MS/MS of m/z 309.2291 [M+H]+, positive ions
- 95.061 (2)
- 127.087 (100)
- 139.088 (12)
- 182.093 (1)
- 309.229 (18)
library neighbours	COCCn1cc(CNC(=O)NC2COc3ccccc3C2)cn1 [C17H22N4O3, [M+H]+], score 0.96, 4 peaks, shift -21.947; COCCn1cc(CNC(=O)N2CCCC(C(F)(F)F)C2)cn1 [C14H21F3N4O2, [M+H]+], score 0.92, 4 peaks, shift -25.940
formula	C16H28N4O2
smiles	COCCn1cc(CNC(=O)NC2CCC(C)CC2C)cn1
instrument	Bruker timsTOF Pro 2
collision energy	20 eV
ccs	186.0
